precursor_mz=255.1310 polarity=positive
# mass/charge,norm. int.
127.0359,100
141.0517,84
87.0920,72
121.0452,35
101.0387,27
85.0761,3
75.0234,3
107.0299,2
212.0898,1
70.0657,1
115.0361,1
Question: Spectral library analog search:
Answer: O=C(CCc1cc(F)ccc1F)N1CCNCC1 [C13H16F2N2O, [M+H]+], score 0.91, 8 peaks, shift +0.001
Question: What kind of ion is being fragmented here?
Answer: [M+H]+
Question: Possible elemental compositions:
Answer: C13H16F2N2O (+2.6 ppm), C10H23ClN2OS (+6.9 ppm), C7H19ClN6O2 (-8.2 ppm), C6H13F3N8 (+8.6 ppm); 15 CHNOPSFCl formulas within 10 ppm
Question: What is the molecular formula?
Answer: C13H16F2N2O
Question: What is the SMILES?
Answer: O=C(CCc1ccc(F)cc1F)N1CCNCC1
Question: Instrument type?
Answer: Bruker timsTOF Pro 2
Question: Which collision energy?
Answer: 40 eV
Question: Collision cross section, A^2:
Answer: 154.6
